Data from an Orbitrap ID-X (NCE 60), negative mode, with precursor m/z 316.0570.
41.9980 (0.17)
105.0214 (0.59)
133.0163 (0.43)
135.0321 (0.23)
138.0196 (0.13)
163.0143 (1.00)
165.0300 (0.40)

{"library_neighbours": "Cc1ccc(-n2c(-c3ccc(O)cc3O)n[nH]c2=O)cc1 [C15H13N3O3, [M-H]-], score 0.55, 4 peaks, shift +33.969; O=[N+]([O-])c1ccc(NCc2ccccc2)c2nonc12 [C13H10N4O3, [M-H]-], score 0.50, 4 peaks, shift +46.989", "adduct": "[M-H]-", "formula": "C14H11N3O6", "fragments": "165.0300 C7H5N2O3-, 163.0143 C7H3N2O3-, 135.0321 C7H5NO2-, 133.0163 C7H3NO2-, 105.0214 C6H3NO-", "diagnostic_ions": "41.9980 = cyanate", "smiles": "O=C(NN=Cc1ccc(O)c([N+](=O)[O-])c1)c1cc(O)cc(O)c1", "name": "Neuraminidase-IN-1"}
